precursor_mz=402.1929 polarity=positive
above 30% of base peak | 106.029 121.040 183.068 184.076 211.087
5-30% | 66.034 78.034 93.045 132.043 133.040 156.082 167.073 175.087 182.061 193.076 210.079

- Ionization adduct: [M+H]+
- Neutral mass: 401.1852
- Which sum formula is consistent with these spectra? C23H23N5O2
- Putative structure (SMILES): O=C(NCc1cccc(NC(=O)c2ccncc2)c1)c1ccc(NCC2CC2)nc1
- Record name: 6-[(cyclopropylmethyl)amino]-N-{[3-(pyridine-4-amido)phenyl]methyl}pyridine-3-carboxamide
- Instrument: Bruker timsTOF Pro 2
- CE: 60 eV
- CCS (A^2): 198.2
